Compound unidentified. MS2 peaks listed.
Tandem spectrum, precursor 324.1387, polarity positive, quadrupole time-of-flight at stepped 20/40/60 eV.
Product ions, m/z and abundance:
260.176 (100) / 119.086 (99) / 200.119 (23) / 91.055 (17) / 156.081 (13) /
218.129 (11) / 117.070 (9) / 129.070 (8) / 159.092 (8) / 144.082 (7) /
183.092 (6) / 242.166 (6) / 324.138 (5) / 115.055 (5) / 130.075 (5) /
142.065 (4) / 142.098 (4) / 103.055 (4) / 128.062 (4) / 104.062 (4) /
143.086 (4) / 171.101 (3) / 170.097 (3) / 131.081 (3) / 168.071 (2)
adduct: [M+H]+
formula: C15H21N3O3S
smiles: CCCn1c(CO)nnc1S(=O)(=O)Cc1c(C)cccc1C
